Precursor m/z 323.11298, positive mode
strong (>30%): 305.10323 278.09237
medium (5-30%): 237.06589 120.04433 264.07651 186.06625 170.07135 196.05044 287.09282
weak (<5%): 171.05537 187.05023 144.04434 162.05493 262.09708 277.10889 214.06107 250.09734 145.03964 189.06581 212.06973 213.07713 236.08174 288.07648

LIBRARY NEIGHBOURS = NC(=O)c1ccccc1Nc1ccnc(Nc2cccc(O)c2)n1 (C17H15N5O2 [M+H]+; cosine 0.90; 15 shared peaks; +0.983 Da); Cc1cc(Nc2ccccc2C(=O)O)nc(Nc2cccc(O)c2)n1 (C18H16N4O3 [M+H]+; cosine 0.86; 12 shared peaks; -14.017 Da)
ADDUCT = [M+H]+
CANDIDATE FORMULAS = C14H18ClF3N2O (-0.8 ppm), C10H11FN10O2 (+2.0 ppm), C12H22F4OS2 (+2.7 ppm), C17H14N4O3 (-2.8 ppm); 32 CHNOPSFCl formulas within 5 ppm
FORMULA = C17H14N4O3
FRAGMENTS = 305.10323 C17H13N4O2+; 186.06625 C10H8N3O+; 120.04433 C7H6NO+
NEUTRAL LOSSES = H2O (water) to 305.10323
RDBE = 13
SMILES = O=C(O)c1ccccc1Nc1ccnc(Nc2cccc(O)c2)n1
NAME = 4-anilinopyrimidine 8c
INSTRUMENT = Orbitrap ID-X
COLLISION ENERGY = NCE 45
